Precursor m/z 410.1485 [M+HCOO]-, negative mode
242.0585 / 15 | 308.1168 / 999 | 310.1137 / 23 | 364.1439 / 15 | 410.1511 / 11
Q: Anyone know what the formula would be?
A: C18H24ClN3O3
Q: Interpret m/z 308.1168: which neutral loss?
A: C4H6O3
Q: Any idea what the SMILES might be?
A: CC(=O)N1CCC(NC(=O)N2CCC(O)C2c2ccc(Cl)cc2)CC1
Q: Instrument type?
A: Bruker timsTOF Pro 2
Q: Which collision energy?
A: 20 eV
Q: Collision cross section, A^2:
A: 197.8
